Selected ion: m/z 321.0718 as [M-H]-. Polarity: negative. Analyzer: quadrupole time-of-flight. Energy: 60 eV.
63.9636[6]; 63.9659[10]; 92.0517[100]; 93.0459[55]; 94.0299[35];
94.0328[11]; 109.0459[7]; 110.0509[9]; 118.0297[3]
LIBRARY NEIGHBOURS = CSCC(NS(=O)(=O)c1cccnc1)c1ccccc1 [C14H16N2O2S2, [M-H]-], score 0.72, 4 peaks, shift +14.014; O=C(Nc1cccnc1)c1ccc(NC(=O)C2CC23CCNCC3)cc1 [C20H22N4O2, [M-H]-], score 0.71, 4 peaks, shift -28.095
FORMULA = C15H15FN2O3S
SMILES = c1cc(CCNC(=O)CS(=O)(=O)c2ccccn2)ccc1F
NAME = N-[2-(4-fluorophenyl)ethyl]-2-(pyridine-2-sulfonyl)acetamide
